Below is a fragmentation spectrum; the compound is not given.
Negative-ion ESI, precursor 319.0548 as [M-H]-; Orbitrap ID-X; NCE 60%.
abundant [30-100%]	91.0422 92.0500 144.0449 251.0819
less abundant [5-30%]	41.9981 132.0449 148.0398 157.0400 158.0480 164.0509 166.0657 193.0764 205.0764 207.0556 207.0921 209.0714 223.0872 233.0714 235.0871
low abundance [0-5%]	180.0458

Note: [M-H]- assumed; M = 319.0548 + 1.0073 = 320.0621 Da.
Mass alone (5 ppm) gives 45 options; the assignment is C15H13FN2O3S, error -3.2 ppm, RDBE 10.
MS2 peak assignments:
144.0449 C9H6NO-, loss of C6H6FNO2S
132.0449 C8H6NO-, loss of C7H6FNO2S
92.0500 C6H6N-, loss of C9H6FNO3S
91.0422 C6H5N-, loss of C9H7FNO3S
41.9981 CNO-, loss of C14H12FNO2S; cyanate
Fragment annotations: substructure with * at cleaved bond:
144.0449 *c1cc2c(cc1*)NC(=O)CC2
92.0500 *Nc1ccccc1
91.0422 *Nc1ccccc1
Compound: c12cc(S(=O)(=O)Nc3ccccc3)c(F)cc1NC(=O)CC2; Formula: C15H13FN2O3S
